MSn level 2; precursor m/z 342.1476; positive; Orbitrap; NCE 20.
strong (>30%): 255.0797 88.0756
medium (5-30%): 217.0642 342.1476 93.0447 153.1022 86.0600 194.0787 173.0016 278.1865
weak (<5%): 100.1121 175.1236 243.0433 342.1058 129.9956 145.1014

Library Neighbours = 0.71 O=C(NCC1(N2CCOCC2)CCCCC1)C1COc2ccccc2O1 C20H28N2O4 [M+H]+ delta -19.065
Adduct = [M+H]+
Formula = C15H23N3O4S
Neutral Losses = C4H9NO (morpholine) to 255.0797
Rdbe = 6
Smiles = C1CN(S(=O)(=O)c2c[nH]c(C(=O)NC3CCCCC3)c2)CCO1
